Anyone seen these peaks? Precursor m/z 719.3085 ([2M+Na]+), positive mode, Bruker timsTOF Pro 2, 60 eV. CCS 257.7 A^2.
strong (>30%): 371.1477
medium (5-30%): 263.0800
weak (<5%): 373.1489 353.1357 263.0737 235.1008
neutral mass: 348.1586
formula: C20H20N4O2
fragments: 371.1477 C20H20N4NaO2+, 263.0800 C14H12N2NaO2+
smiles: Cc1cccc(NC(=O)C2CCCN2C(=O)c2cccc3[nH]ccc23)n1
